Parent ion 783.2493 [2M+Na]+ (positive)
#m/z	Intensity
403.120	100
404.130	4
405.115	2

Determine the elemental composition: C22H21ClN2O2. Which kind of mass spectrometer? Bruker timsTOF Pro 2. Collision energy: 20 eV. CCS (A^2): 272.8.
